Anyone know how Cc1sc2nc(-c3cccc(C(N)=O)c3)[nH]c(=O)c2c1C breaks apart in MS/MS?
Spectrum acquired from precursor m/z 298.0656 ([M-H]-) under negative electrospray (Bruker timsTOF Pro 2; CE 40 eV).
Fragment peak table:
+++ >30%: 255.060 [C14H11N2OS-]
++ 5-30%: 240.036 [C13H8N2OS-],253.044 [C14H9N2OS-],298.065 [C15H12N3O2S-]
CCS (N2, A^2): 173.2
